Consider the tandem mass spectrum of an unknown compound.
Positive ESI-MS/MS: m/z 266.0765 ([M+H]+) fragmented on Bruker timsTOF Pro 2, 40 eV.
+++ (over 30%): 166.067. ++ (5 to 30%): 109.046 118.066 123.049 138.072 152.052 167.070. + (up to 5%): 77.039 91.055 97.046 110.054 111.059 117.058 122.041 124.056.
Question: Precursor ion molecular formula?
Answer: C12H13FN3OS+
Question: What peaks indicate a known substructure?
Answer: 109.046 = fluorobenzyl; 77.039 = phenyl
Question: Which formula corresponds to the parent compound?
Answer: C12H12FN3OS
Question: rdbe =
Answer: 8
Question: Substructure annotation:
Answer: amide, aniline nitrogen, benzene ring, thiazole, aryl fluoride
Question: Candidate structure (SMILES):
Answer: c1(N(C)C)ccc(C(=O)Nc2nccs2)cc1F
